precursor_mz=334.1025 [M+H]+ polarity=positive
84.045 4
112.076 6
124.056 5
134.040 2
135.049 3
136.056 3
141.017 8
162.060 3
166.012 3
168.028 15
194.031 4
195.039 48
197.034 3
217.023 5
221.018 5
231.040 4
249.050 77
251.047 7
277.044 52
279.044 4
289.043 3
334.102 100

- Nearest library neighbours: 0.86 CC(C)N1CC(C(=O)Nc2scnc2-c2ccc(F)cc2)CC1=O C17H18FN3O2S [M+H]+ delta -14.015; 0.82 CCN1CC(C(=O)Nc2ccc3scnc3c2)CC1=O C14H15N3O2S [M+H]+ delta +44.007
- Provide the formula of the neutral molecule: C16H16FN3O2S
- What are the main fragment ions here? 277.044 C13H10FN2O2S+; 249.050 C12H10FN2OS+; 195.039 C9H8FN2S+
- What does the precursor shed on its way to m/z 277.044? C3H7N
- Resolved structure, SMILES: CCN1CC(C(=O)Nc2scnc2-c2ccc(F)cc2)CC1=O
- Instrument: Bruker timsTOF Pro 2
- Energy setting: stepped 20/40/60 eV
- CCS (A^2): 171.8
